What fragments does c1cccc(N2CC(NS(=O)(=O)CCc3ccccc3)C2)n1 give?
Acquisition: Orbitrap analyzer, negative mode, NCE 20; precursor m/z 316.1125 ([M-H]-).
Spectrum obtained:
mass | 64.970 | 93.045 | 105.996 | 182.038 | 212.049
Relative | 4 | 42 | 2 | 10 | 100
ion | HO2S- | C5H5N2- | C2H4NO2S- | - | C8H10N3O2S-
